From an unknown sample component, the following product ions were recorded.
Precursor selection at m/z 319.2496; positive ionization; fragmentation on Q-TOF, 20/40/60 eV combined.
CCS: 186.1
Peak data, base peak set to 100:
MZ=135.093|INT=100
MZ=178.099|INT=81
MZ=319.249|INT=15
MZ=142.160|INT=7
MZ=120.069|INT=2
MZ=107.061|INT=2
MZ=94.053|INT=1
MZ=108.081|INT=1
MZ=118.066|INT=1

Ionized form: [M+H]+. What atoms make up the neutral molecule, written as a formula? C18H30N4O. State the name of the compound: N-({5H,6H,7H,8H-imidazo[1,2-a]pyridin-2-yl}methyl)-2,3-bis(propan-2-yl)azetidine-1-carboxamide. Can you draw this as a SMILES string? CC(C)C1CN(C(=O)NCc2cn3c(n2)CCCC3)C1C(C)C.
